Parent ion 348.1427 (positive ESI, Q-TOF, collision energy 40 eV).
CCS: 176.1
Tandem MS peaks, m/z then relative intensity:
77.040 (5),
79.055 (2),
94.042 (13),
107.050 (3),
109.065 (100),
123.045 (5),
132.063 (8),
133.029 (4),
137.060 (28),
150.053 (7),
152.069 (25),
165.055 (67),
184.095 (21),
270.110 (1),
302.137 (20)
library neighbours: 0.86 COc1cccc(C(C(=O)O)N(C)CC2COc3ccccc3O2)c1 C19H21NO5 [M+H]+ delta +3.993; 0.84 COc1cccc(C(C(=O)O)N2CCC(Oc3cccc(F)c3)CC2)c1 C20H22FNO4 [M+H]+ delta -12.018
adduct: [M+H]+
formula: C16H20F3NO4
neutral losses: CH2O2 (formic acid (or H2O + CO)) to 302.137
rdbe: 6
smiles: COc1cccc(C(C(=O)O)N2CCC(OC)(C(F)(F)F)CC2)c1
